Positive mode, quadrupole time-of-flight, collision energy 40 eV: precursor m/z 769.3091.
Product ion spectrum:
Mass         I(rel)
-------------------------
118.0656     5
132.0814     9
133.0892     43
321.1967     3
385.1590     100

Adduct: [2M+H]+
Neutral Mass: 384.1508
Formula: C21H24N2O3S
Groups: amide; aniline nitrogen; sulfonamide; benzene ring
Smiles: CC(=O)N1CCc2ccc(S(=O)(=O)N3c4ccccc4CC3C)cc2CC1
